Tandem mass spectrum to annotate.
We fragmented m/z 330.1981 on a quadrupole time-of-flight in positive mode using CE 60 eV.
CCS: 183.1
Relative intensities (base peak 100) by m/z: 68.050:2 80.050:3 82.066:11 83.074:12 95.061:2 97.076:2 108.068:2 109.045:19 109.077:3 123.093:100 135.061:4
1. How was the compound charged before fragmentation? [M+H]+
2. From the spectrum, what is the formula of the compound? C19H24FN3O
3. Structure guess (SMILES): Cc1n[nH]c(C)c1C(C)C(=O)N1CCCC1Cc1ccc(F)cc1
